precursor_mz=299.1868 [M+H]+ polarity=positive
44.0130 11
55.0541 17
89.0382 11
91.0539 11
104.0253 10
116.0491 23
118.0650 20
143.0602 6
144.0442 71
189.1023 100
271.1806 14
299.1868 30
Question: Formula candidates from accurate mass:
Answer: C17H22N4O (+0.5 ppm), C9H26N6O3S (+2.7 ppm), C12H22F4N4 (+4.9 ppm); 7 CHNOPSFCl formulas within 5 ppm
Question: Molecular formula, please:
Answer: C17H22N4O
Question: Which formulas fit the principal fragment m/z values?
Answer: 144.0442 C9H6NO+; 118.0650 C8H8N+; 116.0491 C8H6N+; 91.0539 C7H7+; 55.0541 C4H7+
Question: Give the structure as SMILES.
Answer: c1cn(-c2ccc(C(=O)N(CC)C3CCCCC3)cc2)nn1
Question: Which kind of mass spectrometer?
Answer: Orbitrap ID-X
Question: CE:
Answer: merged NCE 20/30/60
